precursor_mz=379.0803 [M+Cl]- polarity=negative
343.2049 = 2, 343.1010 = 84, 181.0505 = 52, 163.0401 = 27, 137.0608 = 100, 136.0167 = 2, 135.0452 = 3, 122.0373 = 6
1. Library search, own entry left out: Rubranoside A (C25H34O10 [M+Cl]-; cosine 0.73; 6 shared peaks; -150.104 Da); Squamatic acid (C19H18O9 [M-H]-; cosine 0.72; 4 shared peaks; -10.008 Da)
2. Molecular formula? C15H20O9
3. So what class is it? Carbohydrates and carbohydrate conjugates
4. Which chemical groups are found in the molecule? carboxylic acid, phenol, alcohol, glycoside, benzene ring
5. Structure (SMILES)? O=C(O)CCc1cccc(O)c1OC1OC(CO)C(O)C(O)C1O
6. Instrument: Orbitrap ID-X
7. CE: NCE 15/20/60 merged
